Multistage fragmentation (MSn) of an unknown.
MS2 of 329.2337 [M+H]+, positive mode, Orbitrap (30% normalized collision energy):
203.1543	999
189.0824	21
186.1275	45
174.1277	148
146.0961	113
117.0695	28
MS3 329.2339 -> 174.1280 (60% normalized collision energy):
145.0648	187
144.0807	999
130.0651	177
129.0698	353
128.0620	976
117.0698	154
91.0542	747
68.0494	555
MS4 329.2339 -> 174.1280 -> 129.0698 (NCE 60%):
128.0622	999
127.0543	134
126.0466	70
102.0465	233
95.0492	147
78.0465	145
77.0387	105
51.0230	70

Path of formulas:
C19H29N4O+ -(C7H13N3O)-> C12H16N+ -(C2H7N)-> C10H9+
FORMULA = C19H28N4O
SMILES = CC(c1nc(C(C)(C)C)no1)N1CC(CN)C(c2ccccc2)C1
